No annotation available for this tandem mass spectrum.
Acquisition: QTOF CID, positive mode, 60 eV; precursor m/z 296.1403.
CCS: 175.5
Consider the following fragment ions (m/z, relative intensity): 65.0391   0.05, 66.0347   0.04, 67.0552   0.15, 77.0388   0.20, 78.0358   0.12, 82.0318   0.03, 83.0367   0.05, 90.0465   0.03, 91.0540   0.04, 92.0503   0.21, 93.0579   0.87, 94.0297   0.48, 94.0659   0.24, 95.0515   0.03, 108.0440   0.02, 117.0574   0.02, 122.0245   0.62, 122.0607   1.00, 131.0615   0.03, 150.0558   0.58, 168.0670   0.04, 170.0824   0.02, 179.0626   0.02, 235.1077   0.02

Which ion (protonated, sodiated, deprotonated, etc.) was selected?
[M+H]+
Which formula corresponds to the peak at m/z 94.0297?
C5H4NO+
If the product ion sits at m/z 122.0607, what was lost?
C10H10N2O
Anyone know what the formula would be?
C17H17N3O2
Count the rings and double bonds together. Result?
11
Please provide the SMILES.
CCc1ccc(-c2noc(-c3coc(C4CCC4)n3)n2)cc1
